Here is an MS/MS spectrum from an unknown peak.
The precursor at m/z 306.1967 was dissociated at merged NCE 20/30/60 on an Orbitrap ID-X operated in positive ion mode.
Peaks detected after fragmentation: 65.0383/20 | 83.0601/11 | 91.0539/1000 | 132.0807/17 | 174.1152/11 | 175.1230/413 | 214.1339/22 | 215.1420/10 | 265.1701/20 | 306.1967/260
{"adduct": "[M+H]+", "formula": "C20H23N3", "smiles": "N#CCC1CN(Cc2ccccc2)CCN1Cc1ccccc1"}
